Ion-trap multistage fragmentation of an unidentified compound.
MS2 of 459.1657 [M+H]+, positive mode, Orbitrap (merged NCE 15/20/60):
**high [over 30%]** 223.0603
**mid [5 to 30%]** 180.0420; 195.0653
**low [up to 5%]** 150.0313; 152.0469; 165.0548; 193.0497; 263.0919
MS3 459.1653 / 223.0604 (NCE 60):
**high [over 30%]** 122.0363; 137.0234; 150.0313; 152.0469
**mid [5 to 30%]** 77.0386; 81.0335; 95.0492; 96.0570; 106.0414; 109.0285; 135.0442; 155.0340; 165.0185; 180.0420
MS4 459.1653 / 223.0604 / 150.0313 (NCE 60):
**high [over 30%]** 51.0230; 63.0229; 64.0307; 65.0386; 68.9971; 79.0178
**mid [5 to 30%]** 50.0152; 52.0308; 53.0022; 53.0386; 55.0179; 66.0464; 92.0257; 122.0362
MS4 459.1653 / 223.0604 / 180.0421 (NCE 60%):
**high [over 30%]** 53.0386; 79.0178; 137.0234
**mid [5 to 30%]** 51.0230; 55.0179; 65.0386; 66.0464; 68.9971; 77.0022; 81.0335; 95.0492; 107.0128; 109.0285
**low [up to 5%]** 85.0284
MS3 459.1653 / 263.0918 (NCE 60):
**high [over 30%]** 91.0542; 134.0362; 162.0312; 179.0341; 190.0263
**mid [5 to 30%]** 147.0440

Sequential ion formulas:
C24H27O9+, minus C13H16O4 gives C11H11O5+, minus C3H5O2 gives C8H6O3+
C24H27O9+, minus C13H16O4 gives C11H11O5+, minus C2H3O gives C9H8O4+
C24H27O9+, minus C10H12O4 gives C14H15O5+
Molecular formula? C24H26O9
What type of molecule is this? Benzophenones
Structure, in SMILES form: COC(=O)c1cc(OC)cc(OC)c1C(=O)c1c(OC)cc2c(c1O)C1CCCC(C)(O2)O1
